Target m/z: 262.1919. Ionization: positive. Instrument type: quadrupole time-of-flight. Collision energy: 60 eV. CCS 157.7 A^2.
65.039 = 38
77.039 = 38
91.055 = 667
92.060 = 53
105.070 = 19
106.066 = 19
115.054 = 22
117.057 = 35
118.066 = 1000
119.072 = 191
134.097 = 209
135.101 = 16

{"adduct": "[M+H]+", "candidate_formulas": "C15H23N3O (+2.0 ppm), C12H24FN3O2 (-2.4 ppm), C13H28NO2P (-4.4 ppm), C8H20FN9 (+7.9 ppm); 5 CHNOPSFCl formulas within 10 ppm", "formula": "C15H23N3O", "precursor_ion": "C15H24N3O+", "fragments": "134.097 C9H12N+, 118.066 C8H8N+, 117.057 C8H7N+, 91.055 C7H7+, 77.039 C6H5+, 65.039 C5H5+", "smiles": "CNC(=O)C1CCCN1Cc1ccccc1N(C)C"}
